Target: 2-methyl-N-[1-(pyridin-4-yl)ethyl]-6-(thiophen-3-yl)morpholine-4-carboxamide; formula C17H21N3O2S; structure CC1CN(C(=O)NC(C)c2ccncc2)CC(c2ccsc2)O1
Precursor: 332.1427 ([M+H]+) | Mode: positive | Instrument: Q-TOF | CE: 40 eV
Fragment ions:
strong (>30%): 149.0714 [C8H9N2O+]
medium (5-30%): 121.0763 [C7H9N2+] 134.0478 [C7H6N2O+]
weak (<5%): 79.0419 [C5H5N+] 106.0527 [C6H6N2+] 106.0655 [C7H8N+] 107.0727 [C7H9N+] 111.0265 [C6H7S+] 166.0690 [C9H12NS+] 184.0792 [C9H14NOS+]
Ion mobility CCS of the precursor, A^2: 189.1
